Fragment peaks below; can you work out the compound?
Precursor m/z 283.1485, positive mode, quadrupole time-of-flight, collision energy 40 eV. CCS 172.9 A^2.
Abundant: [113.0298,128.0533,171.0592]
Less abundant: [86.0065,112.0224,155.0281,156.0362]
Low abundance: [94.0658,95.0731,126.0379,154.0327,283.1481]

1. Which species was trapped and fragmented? [M+H]+
2. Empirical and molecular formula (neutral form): C14H22N2O2S
3. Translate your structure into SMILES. CCCC1(NC(=O)c2cnc(C(C)C)s2)CCOC1
